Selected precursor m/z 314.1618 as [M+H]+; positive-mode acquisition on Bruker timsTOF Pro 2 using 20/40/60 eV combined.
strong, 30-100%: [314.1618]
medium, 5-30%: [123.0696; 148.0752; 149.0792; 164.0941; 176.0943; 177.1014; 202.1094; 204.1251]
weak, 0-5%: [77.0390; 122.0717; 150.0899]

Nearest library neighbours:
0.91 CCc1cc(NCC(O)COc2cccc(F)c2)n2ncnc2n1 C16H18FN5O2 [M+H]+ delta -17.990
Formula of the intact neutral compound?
C16H19N5O2
Characteristic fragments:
77.0390 = phenyl
SMILES:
CCc1cc(NCC(O)COc2ccccc2)n2ncnc2n1
What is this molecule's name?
1-({5-ethyl-[1,2,4]triazolo[1,5-a]pyrimidin-7-yl}amino)-3-phenoxypropan-2-ol
